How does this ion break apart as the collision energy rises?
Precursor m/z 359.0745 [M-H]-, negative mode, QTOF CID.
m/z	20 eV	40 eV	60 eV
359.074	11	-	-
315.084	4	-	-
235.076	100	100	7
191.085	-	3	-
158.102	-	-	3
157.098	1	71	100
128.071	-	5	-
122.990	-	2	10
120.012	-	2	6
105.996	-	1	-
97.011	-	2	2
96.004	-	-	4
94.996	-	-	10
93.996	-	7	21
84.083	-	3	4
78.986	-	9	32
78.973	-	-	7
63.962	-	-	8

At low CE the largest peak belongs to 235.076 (C8H15N2O4S-); by high CE, 157.098 (C7H13N2O2-) is largest.
FRAGMENTS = 235.076 C8H15N2O4S-, 157.098 C7H13N2O2-, 93.996 CH4NO2S-, 78.986 CH3O2S-
FORMULA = C14H20N2O5S2
NAME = 2-[N-(1-methanesulfonylpiperidin-4-yl)-2-(thiophen-2-yl)acetamido]acetic acid
SMILES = CS(=O)(=O)N1CCC(N(CC(=O)O)C(=O)Cc2cccs2)CC1
